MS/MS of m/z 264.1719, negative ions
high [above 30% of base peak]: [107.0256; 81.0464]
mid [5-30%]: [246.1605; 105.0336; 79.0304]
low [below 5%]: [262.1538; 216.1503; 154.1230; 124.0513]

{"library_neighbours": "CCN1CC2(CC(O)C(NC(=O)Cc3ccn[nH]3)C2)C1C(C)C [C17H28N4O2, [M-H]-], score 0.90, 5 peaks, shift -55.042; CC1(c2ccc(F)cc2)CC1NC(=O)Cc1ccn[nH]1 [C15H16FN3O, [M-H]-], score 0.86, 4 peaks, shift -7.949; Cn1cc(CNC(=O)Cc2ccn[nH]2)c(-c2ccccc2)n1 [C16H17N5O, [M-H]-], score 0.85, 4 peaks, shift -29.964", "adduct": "[M-H]-", "neutral_mass": "265.1790", "formula": "C14H23N3O2", "fragments": "107.0256 C5H3N2O-; 81.0464 C4H5N2-; 79.0304 C4H3N2-", "smiles": "CC(CO)(NC(=O)Cc1ccn[nH]1)C1CCCCC1", "name": "N-(2-cyclohexyl-1-hydroxypropan-2-yl)-2-(1H-pyrazol-5-yl)acetamide", "instrument": "Bruker timsTOF Pro 2", "collision_energy": "40 eV", "ccs": "164.7"}
